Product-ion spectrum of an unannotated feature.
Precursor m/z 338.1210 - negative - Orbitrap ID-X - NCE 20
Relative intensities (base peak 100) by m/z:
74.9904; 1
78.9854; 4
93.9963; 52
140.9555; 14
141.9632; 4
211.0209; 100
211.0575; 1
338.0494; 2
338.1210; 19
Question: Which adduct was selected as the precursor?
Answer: [M-H]-
Question: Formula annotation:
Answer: C12H25N3O4S2
Question: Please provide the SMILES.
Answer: N(CC(C)(C)CC)C(=O)N1CCS(=O)(=NS(C)(=O)=O)CC1
